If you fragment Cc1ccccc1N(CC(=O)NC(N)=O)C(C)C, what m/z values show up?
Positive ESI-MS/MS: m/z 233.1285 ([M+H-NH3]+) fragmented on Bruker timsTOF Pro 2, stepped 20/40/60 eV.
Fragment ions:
77.0391 = 3 = C6H5+
91.0548 = 22 = C7H7+
93.0703 = 4 = C7H9+
106.0649 = 2 = C7H8N+
107.0728 = 3 = C7H9N+
120.0811 = 100 = C8H10N+
162.1282 = 11 = C11H16N+
191.0815 = 8 = C10H11N2O2+
233.1287 = 4 = C13H17N2O2+
CCS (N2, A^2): 151.3
